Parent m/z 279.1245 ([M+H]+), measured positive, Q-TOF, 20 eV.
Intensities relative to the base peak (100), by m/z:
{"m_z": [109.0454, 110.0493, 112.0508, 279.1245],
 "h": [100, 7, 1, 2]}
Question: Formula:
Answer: C13H15FN4O2
Question: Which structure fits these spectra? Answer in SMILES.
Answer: CN(Cc1ccc(F)cc1)C(=O)Cn1ncn(C)c1=O
